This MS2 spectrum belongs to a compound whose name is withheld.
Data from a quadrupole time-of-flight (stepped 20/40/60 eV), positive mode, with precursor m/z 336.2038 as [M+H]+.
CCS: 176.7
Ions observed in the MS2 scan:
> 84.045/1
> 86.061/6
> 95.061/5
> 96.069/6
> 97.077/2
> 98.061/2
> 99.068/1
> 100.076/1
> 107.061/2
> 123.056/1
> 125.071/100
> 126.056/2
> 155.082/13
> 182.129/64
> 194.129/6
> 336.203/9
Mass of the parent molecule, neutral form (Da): 335.1957. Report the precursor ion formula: C16H26N5O3+. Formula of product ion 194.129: C10H16N3O+. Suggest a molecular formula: C16H25N5O3. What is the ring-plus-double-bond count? 7. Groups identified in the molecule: methoxy; secondary amine; tertiary amine; morpholine; pyrazole. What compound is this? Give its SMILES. COCc1cc(CNCC2OCCN(C)C2c2ccnn2C)no1.
